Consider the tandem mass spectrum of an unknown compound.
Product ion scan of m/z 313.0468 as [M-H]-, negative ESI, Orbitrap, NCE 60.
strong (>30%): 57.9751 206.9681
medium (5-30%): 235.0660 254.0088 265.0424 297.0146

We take [M-H]-, so the intact neutral weighs 313.0468 + 1.0073 = 314.0541 Da.
Considering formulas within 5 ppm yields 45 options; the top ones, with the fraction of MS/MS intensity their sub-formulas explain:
C16H14N2OS2 -2.2 ppm, 94%
C10H13F3N2O4S -2.3 ppm, 94%
C8H16ClFN6S2 -3.1 ppm, 86%
Tie-break: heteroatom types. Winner C16H14N2OS2 (-2.2 ppm, RDBE 11); runner-up C10H13F3N2O4S needs more element kinds.
Interpretation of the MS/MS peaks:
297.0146 C15H9N2OS2-, loss of CH4
265.0424 C15H9N2OS-, loss of methanethiol (CH4S)
206.9681 C8H3N2OS2-, loss of C8H10
Substructure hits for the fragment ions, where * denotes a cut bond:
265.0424 *c1nc2ccc(NC(=O)c3ccccc3C)cc2s1
206.9681 *Sc1nc2ccc(NC(*)=O)cc2s1
Identified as 2-methyl-N-[2-(methylsulfanyl)-1,3-benzothiazol-6-yl]benzamide (C16H14N2OS2); SMILES: n1c(SC)sc2cc(NC(=O)c3ccccc3C)ccc12
